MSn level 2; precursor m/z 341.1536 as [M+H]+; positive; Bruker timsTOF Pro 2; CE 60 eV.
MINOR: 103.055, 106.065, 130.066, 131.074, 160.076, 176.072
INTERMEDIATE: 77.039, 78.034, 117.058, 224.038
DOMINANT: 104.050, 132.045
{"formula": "C16H24N2O4S", "groups": "amide; alcohol; aniline nitrogen; sulfonamide; benzene ring", "smiles": "CC(C)CC(CO)NC(=O)c1ccc(N2CCCS2(=O)=O)cc1", "name": "4-(1,1-dioxo-1lambda6,2-thiazolidin-2-yl)-N-(1-hydroxy-4-methylpentan-2-yl)benzamide"}
